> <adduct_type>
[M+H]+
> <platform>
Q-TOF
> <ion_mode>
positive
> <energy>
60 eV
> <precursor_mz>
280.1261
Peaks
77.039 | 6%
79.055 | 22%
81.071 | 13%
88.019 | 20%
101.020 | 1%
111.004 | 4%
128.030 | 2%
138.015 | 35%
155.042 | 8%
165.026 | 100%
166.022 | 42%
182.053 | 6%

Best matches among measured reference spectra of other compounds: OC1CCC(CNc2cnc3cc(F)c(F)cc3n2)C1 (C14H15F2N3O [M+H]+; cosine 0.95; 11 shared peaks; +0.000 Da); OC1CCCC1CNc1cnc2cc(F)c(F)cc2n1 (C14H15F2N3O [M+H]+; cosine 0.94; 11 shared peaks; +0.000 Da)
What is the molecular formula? C14H15F2N3O
Product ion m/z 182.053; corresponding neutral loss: C6H10O
Enter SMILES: OC1CCC(Nc2cnc3cc(F)c(F)cc3n2)CC1
